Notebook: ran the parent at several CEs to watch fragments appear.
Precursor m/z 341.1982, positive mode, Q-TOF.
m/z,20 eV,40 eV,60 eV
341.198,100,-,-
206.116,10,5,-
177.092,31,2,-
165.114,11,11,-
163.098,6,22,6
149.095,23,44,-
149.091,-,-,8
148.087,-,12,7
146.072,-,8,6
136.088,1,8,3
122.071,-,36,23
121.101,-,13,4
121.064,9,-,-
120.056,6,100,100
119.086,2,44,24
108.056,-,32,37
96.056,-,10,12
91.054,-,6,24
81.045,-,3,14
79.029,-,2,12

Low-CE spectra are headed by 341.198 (C19H25N4O2+); high-CE spectra are headed by 120.056 (C6H6N3+).
{"adduct": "[M+H]+", "fragments": "177.092 C11H13O2+, 165.114 C8H13N4+, 163.098 C8H11N4+, 149.095 C10H13O+, 148.087 C8H10N3+, 122.071 C6H8N3+, 121.101 C9H13+, 120.056 C6H6N3+", "formula": "C19H24N4O2", "smiles": "Cc1cc(C)cc(C)c1OCC(=O)N1CCN(c2cnccn2)CC1"}
